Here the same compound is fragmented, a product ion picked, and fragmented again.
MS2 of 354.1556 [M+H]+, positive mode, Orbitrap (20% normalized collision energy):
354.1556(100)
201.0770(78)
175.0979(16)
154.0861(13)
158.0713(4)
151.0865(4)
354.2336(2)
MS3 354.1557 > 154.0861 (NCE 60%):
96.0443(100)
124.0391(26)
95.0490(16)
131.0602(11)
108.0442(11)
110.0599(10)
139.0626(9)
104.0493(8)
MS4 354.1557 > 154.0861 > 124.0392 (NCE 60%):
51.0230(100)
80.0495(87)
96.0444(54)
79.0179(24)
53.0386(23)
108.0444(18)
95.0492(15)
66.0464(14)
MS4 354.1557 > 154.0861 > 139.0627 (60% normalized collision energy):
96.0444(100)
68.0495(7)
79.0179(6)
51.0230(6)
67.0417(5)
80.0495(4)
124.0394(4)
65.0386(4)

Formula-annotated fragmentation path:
C18H20N5O3+ -(C10H8N4O)-> C8H12NO2+ -(C2H6)-> C6H6NO2+
C18H20N5O3+ -(C10H8N4O)-> C8H12NO2+ -(CH3)-> C7H9NO2+
Formula: C18H19N5O3
Smiles: COc1ccc(OC)c(NC(=O)NCc2cccnc2-n2ccnc2)c1
